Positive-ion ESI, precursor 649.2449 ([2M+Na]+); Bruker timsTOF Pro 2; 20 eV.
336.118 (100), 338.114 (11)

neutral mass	313.1283
formula	C14H23N3OS2
rdbe	5
